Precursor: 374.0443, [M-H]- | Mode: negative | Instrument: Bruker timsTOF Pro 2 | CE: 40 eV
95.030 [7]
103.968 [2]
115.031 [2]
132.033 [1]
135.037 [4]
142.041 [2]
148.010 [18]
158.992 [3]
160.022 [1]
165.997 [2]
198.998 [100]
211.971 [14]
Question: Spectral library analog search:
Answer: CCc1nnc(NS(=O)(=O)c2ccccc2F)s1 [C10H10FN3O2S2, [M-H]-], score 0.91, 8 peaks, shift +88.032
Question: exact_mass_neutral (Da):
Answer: 375.0511
Question: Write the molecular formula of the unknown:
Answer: C17H14FN3O2S2
Question: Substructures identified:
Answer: sulfonamide, benzene ring, aryl fluoride
Question: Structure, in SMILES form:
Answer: O=S(=O)(Nc1nnc(C2(c3ccccc3)CC2)s1)c1ccccc1F
